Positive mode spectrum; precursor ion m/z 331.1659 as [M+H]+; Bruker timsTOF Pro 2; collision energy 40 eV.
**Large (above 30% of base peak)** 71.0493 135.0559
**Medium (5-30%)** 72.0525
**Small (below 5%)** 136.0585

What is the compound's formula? C18H22N2O4. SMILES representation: CC(C)(C)CC(=O)Oc1ccc(-c2noc(C3CCCO3)n2)cc1.
